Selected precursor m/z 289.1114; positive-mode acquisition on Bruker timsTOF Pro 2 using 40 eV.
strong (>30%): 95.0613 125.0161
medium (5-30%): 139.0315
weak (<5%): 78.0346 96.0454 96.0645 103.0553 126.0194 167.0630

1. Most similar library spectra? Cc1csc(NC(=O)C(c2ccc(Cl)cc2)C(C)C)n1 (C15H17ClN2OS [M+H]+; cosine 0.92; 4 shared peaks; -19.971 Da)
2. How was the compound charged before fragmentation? [M+H]+
3. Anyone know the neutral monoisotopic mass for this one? 288.1029
4. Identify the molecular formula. C16H17ClN2O
5. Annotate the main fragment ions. 167.0630 C10H12Cl+; 125.0161 C7H6Cl+; 95.0613 C5H7N2+
6. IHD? 9
7. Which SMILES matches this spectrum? CC(C)C(C(=O)Nc1ccncc1)c1ccc(Cl)cc1
8. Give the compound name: 2-(4-chlorophenyl)-3-methyl-N-(pyridin-4-yl)butanamide
